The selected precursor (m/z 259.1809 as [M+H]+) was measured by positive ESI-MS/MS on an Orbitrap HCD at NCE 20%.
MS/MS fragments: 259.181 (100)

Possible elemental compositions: C16H22N2O (+1.6 ppm), C13H23FN2O2 (-2.8 ppm), C6H20F2N8O (+3.1 ppm), C14H27O2P (-4.8 ppm)
Neutral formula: C16H22N2O
SMILES: O=C(NCc1cccnc1)C1CC1C1CCCCC1
